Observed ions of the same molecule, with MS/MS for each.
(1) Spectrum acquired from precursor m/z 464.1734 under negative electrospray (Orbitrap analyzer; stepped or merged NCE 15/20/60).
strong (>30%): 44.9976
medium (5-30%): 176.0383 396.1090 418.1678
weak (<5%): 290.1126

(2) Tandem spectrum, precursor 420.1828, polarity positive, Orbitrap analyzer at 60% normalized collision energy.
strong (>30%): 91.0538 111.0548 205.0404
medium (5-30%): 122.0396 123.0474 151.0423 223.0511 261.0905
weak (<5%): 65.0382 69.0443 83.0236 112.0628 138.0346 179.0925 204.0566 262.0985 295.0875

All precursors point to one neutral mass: 419.1752 from 464.1734 as [M+HCOO]-; 419.1755 from 420.1828 as [M+H]+.
Formula: C23H22FN5O2
Fragments: from the [M+H]+ precursor, 223.0511 C13H7N2O2+, 205.0404 C10H6FN2O2+, 204.0566 C10H7FN3O+, 91.0538 C7H7+
Smiles: O=C(NCCCn1ccnc1)c1nn(-c2ccc(F)cc2)cc1OCc1ccccc1
